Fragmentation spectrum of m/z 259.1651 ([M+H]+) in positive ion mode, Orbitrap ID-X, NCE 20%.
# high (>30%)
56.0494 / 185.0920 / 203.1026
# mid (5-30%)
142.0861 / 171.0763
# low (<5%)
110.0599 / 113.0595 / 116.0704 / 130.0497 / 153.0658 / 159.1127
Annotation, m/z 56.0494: C3H6N+. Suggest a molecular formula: C12H22N2O4. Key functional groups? ester; methoxy; primary amine; carbamate; piperidine. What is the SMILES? COC(=O)C1CN(C(=O)OC(C)(C)C)CCC1N.
